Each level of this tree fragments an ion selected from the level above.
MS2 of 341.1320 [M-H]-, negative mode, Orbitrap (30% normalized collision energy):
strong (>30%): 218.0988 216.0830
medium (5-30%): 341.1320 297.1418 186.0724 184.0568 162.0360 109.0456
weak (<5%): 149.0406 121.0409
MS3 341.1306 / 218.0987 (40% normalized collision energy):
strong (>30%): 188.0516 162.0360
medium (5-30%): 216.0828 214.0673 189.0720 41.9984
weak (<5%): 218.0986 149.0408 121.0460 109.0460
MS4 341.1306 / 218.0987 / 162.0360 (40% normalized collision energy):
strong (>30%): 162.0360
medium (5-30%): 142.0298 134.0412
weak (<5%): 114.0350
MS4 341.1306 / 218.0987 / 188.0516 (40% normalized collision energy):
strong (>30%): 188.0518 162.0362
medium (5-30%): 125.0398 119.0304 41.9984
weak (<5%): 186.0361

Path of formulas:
C19H18FN2O3-, minus C6H5NO2 gives C13H13FNO-, minus C4H8 gives C9H5FNO-
C19H18FN2O3-, minus C6H5NO2 gives C13H13FNO-, minus C2H6 gives C11H7FNO-
FORMULA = C19H19FN2O3
SMILES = O=C(O)c1cccc(C(=O)N2CCCCC2Cc2ccc(F)cc2)n1
